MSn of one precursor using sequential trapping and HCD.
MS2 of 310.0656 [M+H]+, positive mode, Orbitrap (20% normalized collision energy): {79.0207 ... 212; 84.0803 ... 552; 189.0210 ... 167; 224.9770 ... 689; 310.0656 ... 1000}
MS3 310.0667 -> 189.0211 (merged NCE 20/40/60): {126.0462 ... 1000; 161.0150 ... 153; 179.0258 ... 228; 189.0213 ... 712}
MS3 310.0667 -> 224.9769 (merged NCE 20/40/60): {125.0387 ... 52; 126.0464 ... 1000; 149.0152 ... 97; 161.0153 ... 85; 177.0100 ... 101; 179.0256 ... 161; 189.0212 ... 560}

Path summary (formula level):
C15H17ClNO2S+ -(C5H11N)-> C10H6ClO2S+
Suggest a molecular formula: C15H16ClNO2S
Elucidated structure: O=S(=O)(c1ccc(Cl)c2ccccc12)N1CCCCC1
